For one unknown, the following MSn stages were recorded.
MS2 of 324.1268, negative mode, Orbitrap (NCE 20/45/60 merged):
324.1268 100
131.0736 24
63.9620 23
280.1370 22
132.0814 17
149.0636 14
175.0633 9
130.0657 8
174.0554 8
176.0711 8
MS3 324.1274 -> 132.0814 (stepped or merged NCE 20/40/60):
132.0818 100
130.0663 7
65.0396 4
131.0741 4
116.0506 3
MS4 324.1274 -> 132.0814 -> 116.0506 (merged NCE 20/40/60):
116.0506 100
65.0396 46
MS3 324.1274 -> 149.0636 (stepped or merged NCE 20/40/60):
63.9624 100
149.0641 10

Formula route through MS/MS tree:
C16H22NO4S- -(C7H12O4S)-> C9H10N- -(CH4)-> C8H6N-
C16H22NO4S- -(C10H9NO2)-> C6H13O2S-
- Which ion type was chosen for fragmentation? [M-H]-
- Molecular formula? C16H23NO4S
- Deduced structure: CC(C)(C)CCS(=O)(=O)Nc1ccc(C2CC2C(=O)O)cc1
